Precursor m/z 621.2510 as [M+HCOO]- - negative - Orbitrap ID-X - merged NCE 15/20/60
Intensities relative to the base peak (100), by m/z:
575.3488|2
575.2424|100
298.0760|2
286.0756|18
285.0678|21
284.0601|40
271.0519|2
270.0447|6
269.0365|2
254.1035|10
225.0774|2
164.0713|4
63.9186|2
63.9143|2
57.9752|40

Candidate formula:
C30H36N6O4S
SMILES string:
CCOC(=O)c1cccc(NC(=O)CCCCCCCSc2nnc(Cc3nn(C)c(=O)c4ccccc34)n2C)c1
Putative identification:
IL-15-IN-1
